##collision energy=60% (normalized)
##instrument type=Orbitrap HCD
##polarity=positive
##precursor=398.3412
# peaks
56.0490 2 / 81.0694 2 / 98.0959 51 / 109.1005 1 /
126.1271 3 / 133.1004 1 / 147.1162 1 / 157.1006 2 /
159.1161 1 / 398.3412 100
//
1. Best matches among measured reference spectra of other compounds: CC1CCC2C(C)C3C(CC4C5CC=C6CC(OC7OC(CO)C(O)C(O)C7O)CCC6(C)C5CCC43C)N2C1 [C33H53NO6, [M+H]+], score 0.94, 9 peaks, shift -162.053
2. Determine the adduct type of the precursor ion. [M+H]+
3. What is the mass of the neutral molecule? 397.3345
4. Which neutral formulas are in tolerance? C17H41F2N7O (-0.4 ppm), C27H43NO (-1.4 ppm), C20H40FN7 (+2.5 ppm); 5 CHNOPSFCl formulas within 5 ppm
5. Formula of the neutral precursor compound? C27H43NO
6. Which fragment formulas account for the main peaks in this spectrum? 126.1271 C8H16N+, 98.0959 C6H12N+
7. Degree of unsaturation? 7
8. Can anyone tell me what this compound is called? Solanidine
9. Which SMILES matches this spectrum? CC1CCC2C(C)C3C(CC4C5CC=C6CC(O)CCC6(C)C5CCC43C)N2C1
10. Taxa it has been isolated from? Solanum tuberosum, Veratrum taliense, Solanum chacoense and 16 more
